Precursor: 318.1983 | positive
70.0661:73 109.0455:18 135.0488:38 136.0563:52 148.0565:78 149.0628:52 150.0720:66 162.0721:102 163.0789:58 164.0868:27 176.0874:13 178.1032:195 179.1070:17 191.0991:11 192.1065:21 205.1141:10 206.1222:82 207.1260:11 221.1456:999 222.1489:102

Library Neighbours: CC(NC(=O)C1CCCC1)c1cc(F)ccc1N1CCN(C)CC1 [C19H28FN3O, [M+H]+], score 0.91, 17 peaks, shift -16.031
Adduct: [M+H]+
Formula: C18H24FN3O
Precursor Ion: C18H25FN3O+
Smiles: CC(NCc1ccco1)c1cc(F)ccc1N1CCN(C)CC1
Name: {1-[5-fluoro-2-(4-methylpiperazin-1-yl)phenyl]ethyl}[(furan-2-yl)methyl]amine
Instrument: Bruker timsTOF Pro 2
Collision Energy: stepped 20/40/60 eV
Ccs: 169.8
